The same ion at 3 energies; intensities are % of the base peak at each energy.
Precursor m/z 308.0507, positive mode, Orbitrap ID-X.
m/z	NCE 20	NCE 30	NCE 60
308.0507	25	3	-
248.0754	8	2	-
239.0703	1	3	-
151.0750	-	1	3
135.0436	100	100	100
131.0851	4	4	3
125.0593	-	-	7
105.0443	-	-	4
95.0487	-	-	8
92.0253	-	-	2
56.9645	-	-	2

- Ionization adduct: [M+H]+
- Molecular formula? C15H14ClNO2S
- Inferred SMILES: COc1ccc(C(=O)N2CCc3sc(Cl)cc3C2)cc1
